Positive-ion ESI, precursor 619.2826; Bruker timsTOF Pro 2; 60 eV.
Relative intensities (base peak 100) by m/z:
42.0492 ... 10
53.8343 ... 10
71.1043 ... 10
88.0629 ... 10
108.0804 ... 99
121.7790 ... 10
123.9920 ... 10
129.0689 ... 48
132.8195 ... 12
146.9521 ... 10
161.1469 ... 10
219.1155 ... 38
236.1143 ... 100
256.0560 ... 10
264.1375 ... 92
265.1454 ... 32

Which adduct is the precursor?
[2M+H]+
Formula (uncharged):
C19H19NO3
2D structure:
c1(CC(=O)O)cccc(NC(=O)Cc2cccc(C3CC3)c2)c1
What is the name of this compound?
2-{3-[2-(3-cyclopropylphenyl)acetamido]phenyl}acetic acid
